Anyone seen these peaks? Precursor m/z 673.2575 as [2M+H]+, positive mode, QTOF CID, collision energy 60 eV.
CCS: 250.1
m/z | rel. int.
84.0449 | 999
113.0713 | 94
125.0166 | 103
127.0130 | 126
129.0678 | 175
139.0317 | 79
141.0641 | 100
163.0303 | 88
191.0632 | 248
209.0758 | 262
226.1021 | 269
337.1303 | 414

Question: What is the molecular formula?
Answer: C17H21ClN2O3
Question: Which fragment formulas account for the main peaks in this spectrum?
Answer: 191.0632 C12H12Cl+; 129.0678 C5H9N2O2+; 84.0449 C4H6NO+
Question: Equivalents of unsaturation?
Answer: 8
Question: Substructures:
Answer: amide; lactam; benzene ring; aryl chloride
Question: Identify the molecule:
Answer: N-{[4-(2-chlorophenyl)oxan-4-yl]methyl}-5-oxopyrrolidine-2-carboxamide
Question: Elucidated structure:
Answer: O1CCC(CNC(=O)C2CCC(=O)N2)(c2ccccc2Cl)CC1
